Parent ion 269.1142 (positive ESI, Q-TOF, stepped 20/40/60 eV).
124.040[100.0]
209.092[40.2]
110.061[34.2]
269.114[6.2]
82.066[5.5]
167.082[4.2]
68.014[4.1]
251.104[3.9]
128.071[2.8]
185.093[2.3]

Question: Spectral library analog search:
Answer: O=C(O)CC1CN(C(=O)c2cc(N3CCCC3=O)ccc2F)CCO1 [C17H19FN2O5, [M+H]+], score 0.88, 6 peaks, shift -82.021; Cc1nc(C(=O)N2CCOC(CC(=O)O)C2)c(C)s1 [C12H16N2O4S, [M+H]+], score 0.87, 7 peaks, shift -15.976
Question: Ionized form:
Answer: [M+H]+
Question: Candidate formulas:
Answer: C13H12N6O (-1.3 ppm), C11H22FO2PS (+2.6 ppm), C12H16N2O5 (+3.7 ppm), C10H13FN6O2 (-5.5 ppm), C7H14F2N6O3 (-9.8 ppm); 23 CHNOPSFCl formulas within 10 ppm
Question: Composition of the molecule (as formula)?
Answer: C12H16N2O5
Question: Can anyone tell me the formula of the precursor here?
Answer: C12H17N2O5+
Question: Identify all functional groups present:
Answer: carboxylic acid; amide; morpholine
Question: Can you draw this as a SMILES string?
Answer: CCc1ocnc1C(=O)N1CCOC(CC(=O)O)C1
Question: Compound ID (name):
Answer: 2-[4-(5-ethyl-1,3-oxazole-4-carbonyl)morpholin-2-yl]acetic acid
